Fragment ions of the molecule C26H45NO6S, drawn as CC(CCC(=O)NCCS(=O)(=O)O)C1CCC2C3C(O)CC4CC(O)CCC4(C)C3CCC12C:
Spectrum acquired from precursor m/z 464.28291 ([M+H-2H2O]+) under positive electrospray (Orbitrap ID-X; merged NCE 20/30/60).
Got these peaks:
- Big peaks (>30%): 81.06943 [C6H9+] / 93.06943 [C7H9+] / 95.08513 [C7H11+] / 105.06941 [C8H9+] / 107.08503 [C8H11+] / 119.08509 [C9H11+] / 126.02147 [C2H8NO3S+] / 133.10077 [C10H13+] / 201.16325 [C15H21+] / 208.06334 [C7H14NO4S+] / 215.17906 [C16H23+] / 464.28277 [C26H42NO4S+]
